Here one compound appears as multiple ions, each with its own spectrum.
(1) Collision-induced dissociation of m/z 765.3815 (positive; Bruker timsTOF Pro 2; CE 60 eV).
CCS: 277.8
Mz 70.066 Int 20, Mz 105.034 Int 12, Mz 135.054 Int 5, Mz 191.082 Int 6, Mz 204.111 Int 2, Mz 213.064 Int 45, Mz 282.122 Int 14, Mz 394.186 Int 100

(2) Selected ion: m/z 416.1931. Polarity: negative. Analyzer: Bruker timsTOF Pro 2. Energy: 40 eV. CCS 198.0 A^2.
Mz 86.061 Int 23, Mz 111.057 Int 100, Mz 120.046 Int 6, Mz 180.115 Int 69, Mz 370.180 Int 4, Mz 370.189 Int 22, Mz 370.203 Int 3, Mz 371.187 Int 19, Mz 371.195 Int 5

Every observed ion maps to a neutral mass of 371.1961 from 765.3815 as [2M+Na]+; 371.1949 from 416.1931 as [M+HCOO]-.
Q: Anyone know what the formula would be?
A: C19H25N5O3
Q: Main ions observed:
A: from the [2M+Na]+ precursor, 394.186 C19H25N5NaO3+, 282.122 C14H17N3NaO2+, 213.064 C10H10N2NaO2+, 105.034 C7H5O+, 70.066 C4H8N+
Q: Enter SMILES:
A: CC(C)c1nc(C2CCCN2C(=O)NCCNC(=O)c2ccccc2)no1
